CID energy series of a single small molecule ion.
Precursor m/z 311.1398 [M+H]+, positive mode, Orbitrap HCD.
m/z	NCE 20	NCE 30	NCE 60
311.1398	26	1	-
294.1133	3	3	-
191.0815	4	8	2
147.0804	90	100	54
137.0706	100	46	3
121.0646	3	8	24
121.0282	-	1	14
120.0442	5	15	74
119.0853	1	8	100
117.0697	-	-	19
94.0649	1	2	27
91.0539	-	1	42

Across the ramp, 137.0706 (C7H9N2O+) is the base peak at the low end and 119.0853 (C9H11+) at the high end.
{"formula": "C18H18N2O3", "smiles": "Cc1ccc2c(c1)CCC(C(=O)Nc1ccc(C(N)=O)cc1)O2"}
